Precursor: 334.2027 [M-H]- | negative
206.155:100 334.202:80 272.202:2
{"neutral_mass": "335.2097", "candidate_formulas": "C19H29NO4 (+0.9 ppm), C17H31F2NOS (+1.6 ppm), C20H25N5 (-3.0 ppm), C14H30ClN5O2 (+3.5 ppm), C17H34FNS2 (-5.1 ppm); 17 CHNOPSFCl formulas within 10 ppm", "formula": "C19H29NO4", "smiles": "CC12CC3CC(C)(C1)CC(C(=O)N1CCC(O)(C(=O)O)CC1)(C3)C2", "instrument": "Bruker timsTOF Pro 2", "collision_energy": "40 eV", "ccs": "188.9"}
